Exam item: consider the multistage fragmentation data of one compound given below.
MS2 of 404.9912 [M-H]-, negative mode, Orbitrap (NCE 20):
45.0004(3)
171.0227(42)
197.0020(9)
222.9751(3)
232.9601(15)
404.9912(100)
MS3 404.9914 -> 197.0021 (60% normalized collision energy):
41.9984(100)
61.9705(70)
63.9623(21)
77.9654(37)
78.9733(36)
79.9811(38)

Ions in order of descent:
C17H14BrN2O3S- -(C10H9Br)-> C7H5N2O3S-
Molecular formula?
C17H15BrN2O3S
In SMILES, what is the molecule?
NS(=O)(=O)c1cccc(NC(=O)C2C3Cc4c(Br)cccc4C32)c1
